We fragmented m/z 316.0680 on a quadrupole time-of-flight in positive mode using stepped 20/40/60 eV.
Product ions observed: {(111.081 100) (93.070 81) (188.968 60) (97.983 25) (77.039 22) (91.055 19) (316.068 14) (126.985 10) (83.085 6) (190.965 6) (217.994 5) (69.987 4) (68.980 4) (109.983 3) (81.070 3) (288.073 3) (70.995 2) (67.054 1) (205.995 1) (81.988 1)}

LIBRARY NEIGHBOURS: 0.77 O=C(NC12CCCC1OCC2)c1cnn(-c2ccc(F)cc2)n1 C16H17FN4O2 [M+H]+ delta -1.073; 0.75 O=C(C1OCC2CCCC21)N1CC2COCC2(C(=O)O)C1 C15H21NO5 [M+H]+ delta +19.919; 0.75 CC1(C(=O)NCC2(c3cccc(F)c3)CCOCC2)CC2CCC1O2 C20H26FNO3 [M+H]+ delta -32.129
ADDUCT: [M+H-H2O]+
FORMULA: C13H19NO5S2
FRAGMENTS: 217.994 C7H8NO3S2+, 188.968 C6H5O3S2+, 111.081 C7H11O+, 109.983 C5H2OS+, 93.070 C7H9+, 91.055 C7H7+, 83.085 C6H11+, 77.039 C6H5+
SMILES: CC(C)CC(CNC(=O)c1ccc(S(C)(=O)=O)s1)C(=O)O
